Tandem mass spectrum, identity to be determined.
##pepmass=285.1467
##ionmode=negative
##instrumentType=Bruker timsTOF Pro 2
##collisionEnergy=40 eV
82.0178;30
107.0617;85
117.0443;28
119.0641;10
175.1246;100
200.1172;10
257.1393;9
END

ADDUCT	[M-H]-
NEUTRAL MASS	286.1542
FORMULA	C14H18N6O
RDBE	9
NAME	N-[2-(piperidin-1-yl)phenyl]-2-(1H-1,2,3,4-tetrazol-1-yl)acetamide
SMILES	O=C(Cn1cnnn1)Nc1ccccc1N1CCCCC1
